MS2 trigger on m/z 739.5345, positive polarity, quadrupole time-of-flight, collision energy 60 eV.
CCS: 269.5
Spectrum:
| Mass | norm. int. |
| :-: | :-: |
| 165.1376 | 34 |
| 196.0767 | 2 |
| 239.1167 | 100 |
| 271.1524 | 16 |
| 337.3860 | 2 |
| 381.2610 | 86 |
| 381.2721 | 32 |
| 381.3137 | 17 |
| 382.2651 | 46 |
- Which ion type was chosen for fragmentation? [2M+Na]+
- What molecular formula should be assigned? C21H34N4O
- What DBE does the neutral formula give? 7
- Predicted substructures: tertiary amine, urea, benzene ring, piperidine, pyrrolidine
- Putative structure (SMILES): CC1CC(N(C)C(=O)NCC2CCCN2Cc2ccccc2)CCN1C
